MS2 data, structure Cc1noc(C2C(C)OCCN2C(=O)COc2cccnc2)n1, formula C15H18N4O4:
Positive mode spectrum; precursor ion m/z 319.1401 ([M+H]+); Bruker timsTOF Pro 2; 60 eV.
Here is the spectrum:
mass;Relative intensity
78.034;100
84.045;39
96.045;31
98.060;23
99.068;20
100.076;20
108.045;13
111.056;32
112.076;53
139.051;16
141.079;12
CCS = 169.9
